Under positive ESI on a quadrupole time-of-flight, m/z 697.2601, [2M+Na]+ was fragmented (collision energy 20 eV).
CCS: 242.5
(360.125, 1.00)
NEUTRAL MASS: 337.1350
FORMULA: C15H17F2N5O2
